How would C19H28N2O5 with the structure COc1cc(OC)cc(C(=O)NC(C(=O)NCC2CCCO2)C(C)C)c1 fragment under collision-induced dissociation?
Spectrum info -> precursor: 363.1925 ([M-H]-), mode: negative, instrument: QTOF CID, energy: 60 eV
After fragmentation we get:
intense (30-100%): 122.038 176.036 182.070 | moderate (5-30%): 118.031 134.025 146.024 163.026 163.029 190.048 206.080 206.086 | faint (0-5%): 131.036 137.059 161.011 162.025 220.097
CCS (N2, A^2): 191.5
